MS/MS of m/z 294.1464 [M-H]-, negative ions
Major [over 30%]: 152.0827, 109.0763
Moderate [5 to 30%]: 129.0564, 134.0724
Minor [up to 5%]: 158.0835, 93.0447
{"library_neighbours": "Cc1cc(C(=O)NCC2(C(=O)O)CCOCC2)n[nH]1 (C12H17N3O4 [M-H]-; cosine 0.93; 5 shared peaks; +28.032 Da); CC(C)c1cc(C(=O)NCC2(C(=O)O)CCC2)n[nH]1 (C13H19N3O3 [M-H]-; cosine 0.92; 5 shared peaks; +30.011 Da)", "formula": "C14H21N3O4", "precursor_ion": "C14H20N3O4-", "fragments": "152.0827 C7H10N3O-; 134.0724 C7H8N3-; 129.0564 C6H9O3-; 109.0763 C6H9N2-", "smiles": "C1CC(CNC(=O)c2cc(C(C)C)[nH]n2)(C(=O)O)CCO1", "instrument": "Bruker timsTOF Pro 2", "collision_energy": "40 eV", "ccs": "174.6"}
